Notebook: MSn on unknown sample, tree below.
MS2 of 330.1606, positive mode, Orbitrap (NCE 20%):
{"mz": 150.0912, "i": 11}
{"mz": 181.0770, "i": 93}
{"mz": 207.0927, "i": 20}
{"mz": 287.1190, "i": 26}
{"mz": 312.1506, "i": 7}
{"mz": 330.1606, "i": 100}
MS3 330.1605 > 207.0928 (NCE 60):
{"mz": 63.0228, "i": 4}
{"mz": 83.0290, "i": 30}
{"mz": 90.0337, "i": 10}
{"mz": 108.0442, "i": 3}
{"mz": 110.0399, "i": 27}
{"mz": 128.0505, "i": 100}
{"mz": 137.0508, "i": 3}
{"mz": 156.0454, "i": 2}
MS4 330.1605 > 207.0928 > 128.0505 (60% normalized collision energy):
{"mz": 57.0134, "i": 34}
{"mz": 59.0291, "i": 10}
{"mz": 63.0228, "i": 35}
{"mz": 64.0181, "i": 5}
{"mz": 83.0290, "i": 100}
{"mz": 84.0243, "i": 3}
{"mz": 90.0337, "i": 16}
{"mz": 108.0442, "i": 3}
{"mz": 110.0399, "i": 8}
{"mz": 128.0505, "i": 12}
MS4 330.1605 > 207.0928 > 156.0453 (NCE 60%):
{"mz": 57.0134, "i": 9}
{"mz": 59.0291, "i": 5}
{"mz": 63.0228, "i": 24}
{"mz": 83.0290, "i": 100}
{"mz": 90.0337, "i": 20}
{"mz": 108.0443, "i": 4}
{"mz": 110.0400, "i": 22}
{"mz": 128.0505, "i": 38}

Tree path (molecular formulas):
C18H21FN3O2+ -(C7H9NO)-> C11H12FN2O+ -(CH6FN)-> C10H6NO+
Adduct: [M+H]+
Formula: C18H20FN3O2
Smiles: c1cc(F)c(C)nc1C(=O)N1CCN(c2ccccc2OC)CC1
